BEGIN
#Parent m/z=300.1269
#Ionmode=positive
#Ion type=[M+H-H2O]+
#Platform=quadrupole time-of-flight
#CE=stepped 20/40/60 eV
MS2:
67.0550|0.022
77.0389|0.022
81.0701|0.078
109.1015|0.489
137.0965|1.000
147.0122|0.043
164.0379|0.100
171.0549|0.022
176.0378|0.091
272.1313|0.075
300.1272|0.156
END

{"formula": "C14H23NO5S", "smiles": "O=C(O)C(CNC(=O)C1CCCS1(=O)=O)C1CCCCC1"}
